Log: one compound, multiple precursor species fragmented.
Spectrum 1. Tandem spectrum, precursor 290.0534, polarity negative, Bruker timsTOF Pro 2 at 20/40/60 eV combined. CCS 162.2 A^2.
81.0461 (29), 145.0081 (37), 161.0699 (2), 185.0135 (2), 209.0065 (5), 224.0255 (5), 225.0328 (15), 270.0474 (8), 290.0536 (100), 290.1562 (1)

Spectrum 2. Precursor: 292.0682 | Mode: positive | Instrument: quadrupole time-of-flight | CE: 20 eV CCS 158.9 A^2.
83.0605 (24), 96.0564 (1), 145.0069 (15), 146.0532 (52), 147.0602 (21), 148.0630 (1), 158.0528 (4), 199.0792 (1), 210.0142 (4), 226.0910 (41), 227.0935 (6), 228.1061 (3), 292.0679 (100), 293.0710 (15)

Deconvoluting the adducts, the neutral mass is 291.0607 from 290.0534 as [M-H]-; 291.0609 from 292.0682 as [M+H]+.
1. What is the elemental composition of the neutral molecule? C9H11F2N5O2S
2. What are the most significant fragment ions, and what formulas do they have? from the [M-H]- precursor, 270.0474 C9H9FN5O2S-; 225.0328 C7H7N5O2S-; 224.0255 C7H6N5O2S-; 145.0081 C4H5N2O2S-; 81.0461 C4H5N2-
3. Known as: N-[1-(2,2-difluoroethyl)-1H-pyrazol-3-yl]-1-methyl-1H-pyrazole-4-sulfonamide
4. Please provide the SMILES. C(C(F)F)n1ccc(NS(=O)(=O)c2cnn(C)c2)n1
